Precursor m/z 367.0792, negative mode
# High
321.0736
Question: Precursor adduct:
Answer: [M+HCOO]-
Question: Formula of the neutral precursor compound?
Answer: C15H18N2O2S2
Question: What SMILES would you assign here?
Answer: O=C(NCC1(O)CSCCSC1)c1cc2ccccc2[nH]1
Question: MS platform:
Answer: Orbitrap ID-X
Question: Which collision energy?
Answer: NCE 15
